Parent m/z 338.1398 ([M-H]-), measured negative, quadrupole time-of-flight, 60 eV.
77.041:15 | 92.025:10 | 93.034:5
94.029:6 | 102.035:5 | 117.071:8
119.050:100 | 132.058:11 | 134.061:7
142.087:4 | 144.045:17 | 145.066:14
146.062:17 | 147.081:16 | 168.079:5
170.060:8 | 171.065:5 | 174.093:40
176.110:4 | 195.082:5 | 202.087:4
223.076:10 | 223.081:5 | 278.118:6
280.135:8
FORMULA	C20H21NO4
PRECURSOR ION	C20H20NO4-
FRAGMENTS	174.093 C11H12NO-; 147.081 C10H11O-; 146.062 C9H8NO-; 145.066 C10H9O-; 144.045 C9H6NO-; 132.058 C9H8O-; 119.050 C8H7O-; 77.041 C6H5-
SMILES	COc1cccc(C2CCN(C(=O)c3ccc(C(=O)O)cc3)CC2)c1
NAME	4-[4-(3-methoxyphenyl)piperidine-1-carbonyl]benzoic acid
